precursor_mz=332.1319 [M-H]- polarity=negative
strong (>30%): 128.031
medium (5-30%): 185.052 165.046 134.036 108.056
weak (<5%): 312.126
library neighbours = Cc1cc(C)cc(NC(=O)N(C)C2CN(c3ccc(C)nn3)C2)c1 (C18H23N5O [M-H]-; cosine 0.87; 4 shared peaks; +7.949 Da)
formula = C16H17F2N5O
fragments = 312.126 C16H15FN5O-, 128.031 C6H4F2N-, 108.056 C5H6N3-
groups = urea, benzene ring, aryl fluoride
smiles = Cc1ccc(N2CC(N(C)C(=O)Nc3c(F)cccc3F)C2)nn1
instrument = Orbitrap ID-X
collision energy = NCE 30
